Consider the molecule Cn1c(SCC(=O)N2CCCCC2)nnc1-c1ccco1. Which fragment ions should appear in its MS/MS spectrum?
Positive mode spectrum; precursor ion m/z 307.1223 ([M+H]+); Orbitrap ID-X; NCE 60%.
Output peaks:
{"ms2": [[56.0495, 13], [65.0386, 4], [70.0651, 4], [84.0807, 92], [86.0963, 7], [93.0334, 5], [94.0287, 34], [95.0127, 18], [97.0106, 6], [98.0963, 37], [108.0443, 100], [121.0396, 80], [130.0685, 19], [149.0346, 28], [150.0662, 17], [158.0635, 8], [180.0226, 63], [194.0382, 13], [222.0334, 36]]}
